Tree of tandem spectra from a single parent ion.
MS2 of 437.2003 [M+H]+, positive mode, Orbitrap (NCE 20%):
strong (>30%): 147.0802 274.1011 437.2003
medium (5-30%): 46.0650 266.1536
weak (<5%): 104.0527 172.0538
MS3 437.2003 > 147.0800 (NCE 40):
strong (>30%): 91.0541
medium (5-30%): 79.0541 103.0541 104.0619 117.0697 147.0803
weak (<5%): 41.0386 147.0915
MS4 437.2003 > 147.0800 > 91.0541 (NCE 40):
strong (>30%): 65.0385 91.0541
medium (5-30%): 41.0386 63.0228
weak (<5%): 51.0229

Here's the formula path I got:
C24H29N4O2S+ -(C14H18N4OS)-> C10H11O+ -(C3H4O)-> C7H7+
Question: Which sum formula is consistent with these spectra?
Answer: C24H28N4O2S
Question: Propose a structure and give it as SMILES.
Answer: CC(C)c1ccc(C(=O)NC(Cc2ccccc2)c2nnc(N3CCSCC3)o2)cc1
